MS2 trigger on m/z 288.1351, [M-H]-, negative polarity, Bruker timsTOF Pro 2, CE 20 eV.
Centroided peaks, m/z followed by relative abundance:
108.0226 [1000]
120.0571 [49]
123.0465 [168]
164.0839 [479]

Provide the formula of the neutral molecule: C15H19N3O3. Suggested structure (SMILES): COc1ccc(OC(C)CNC(=O)c2cc(C)n[nH]2)cc1.
